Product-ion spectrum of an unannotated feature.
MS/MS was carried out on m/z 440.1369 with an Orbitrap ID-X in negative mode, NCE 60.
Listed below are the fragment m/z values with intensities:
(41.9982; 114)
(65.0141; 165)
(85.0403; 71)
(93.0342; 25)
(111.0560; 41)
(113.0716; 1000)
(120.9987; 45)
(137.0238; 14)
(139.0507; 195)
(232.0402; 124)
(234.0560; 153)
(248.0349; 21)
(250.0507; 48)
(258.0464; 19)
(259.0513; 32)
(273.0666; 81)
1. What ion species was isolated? [M-H]-
2. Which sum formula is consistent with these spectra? C19H22F3N5O2S
3. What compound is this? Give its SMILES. Cc1nc(NC(=O)N2CCCC2C(N)=O)sc1-c1ccnc(C(C)(C)C(F)(F)F)c1
4. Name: alpelisib
